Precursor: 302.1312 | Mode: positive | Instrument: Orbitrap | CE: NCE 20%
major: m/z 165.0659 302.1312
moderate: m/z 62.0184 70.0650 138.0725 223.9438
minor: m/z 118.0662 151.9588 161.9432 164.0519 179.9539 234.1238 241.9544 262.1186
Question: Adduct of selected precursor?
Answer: [M+H]+
Question: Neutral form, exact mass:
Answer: 301.1238
Question: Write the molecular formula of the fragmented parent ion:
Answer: C13H18F2N3O3+
Question: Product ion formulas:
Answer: 165.0659 C8H9N2O2+, 138.0725 C5H10F2NO+, 70.0650 C4H8N+
Question: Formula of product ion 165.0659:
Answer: C8H9N2O2+
Question: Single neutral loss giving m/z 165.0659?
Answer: C5H9F2NO
Question: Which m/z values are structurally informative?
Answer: 70.0650 = pyrrolinium (proline/pyrrolidine immonium)
Question: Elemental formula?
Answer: C13H17F2N3O3
Question: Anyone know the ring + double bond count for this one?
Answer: 6
Question: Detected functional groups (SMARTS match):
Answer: methoxy, urea, pyridine, pyrrolidine
Question: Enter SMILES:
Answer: C(F)(F)OC1CCN(C(=O)Nc2nc(C)ccc2OC)C1
